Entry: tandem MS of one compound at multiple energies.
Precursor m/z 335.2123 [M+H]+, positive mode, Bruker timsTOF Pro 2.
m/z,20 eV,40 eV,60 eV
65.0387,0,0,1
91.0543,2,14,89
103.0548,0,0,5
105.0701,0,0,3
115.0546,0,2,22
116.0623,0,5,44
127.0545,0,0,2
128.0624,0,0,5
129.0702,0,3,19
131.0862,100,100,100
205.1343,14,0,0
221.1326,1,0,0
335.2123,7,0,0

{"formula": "C22H26N2O", "smiles": "O=C1CC(CNCc2ccc3c(c2)CCC3)CN1Cc1ccccc1"}
